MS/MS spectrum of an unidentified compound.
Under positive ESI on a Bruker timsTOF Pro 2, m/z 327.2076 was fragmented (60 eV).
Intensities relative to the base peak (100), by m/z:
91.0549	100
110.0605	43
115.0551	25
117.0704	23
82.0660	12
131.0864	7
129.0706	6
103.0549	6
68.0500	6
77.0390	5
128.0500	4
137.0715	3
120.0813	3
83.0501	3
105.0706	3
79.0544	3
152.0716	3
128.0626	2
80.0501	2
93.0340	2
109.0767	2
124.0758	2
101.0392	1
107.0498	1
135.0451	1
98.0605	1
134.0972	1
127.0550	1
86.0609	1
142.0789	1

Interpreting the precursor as [M+H]+ gives M = 327.2076 - 1.0073, i.e. 326.2003 Da.
27 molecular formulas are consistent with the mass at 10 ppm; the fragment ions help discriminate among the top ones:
C13H26N8S +0.6 ppm, 77%
C17H27FN2O3 -0.8 ppm, 85%
C20H26N2O2 +2.7 ppm, 100%
C13H23FN8O +7.5 ppm, 97%
C17H30N2O2S -7.6 ppm, 85%
C20H26N2O2 explains m/z 152.0716 as C8H10NO2+, a fragment for which C13H23FN8O has no subformula.
We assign C20H26N2O2, which fits the MS/MS peaks best (+2.7 ppm; RDBE = 9).
Observed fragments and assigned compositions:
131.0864 C10H11+, loss of C10H16N2O2
129.0706 C10H9+, loss of C10H18N2O2
117.0704 C9H9+, loss of C11H18N2O2
115.0551 C9H7+, loss of C11H20N2O2
110.0605 C6H8NO+, loss of C14H19NO
103.0549 C8H7+, loss of C12H20N2O2
91.0549 C7H7+, loss of C13H20N2O2
82.0660 C5H8N+, loss of C15H19NO2
68.0500 C4H6N+, loss of C16H21NO2
Pieces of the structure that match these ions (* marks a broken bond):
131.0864 *C(*)(c1ccccc1)C(C)C
129.0706 *C(*)(c1ccccc1)C(C)C
110.0605 *Cc1c(C)noc1C
It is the C20H26N2O2 compound drawn as Cc1noc(C)c1CCC(=O)N1CC(c2ccccc2)(C(C)C)C1.
